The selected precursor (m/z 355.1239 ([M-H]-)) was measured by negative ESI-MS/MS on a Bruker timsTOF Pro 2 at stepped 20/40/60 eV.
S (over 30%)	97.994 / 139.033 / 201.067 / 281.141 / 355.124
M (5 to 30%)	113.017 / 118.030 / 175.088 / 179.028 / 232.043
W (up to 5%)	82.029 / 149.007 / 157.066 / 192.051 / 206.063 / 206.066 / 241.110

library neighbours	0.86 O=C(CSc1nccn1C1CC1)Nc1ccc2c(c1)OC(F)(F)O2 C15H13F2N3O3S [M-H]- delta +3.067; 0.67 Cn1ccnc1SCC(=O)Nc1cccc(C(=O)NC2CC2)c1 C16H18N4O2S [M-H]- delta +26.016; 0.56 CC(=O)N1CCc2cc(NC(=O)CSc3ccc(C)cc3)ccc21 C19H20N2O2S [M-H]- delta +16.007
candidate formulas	C10H22ClFN8OS (+0.5 ppm), C14H23ClF2N2O4 (-0.7 ppm), C18H20N4O2S (+1.3 ppm), C20H18F2N2O2 (-6.9 ppm); 83 CHNOPSFCl formulas within 10 ppm
formula	C18H20N4O2S
smiles	O=C(CSc1nccn1C1CC1)Nc1cccc(C(=O)NC2CC2)c1
name	N-cyclopropyl-3-{2-[(1-cyclopropyl-1H-imidazol-2-yl)sulfanyl]acetamido}benzamide
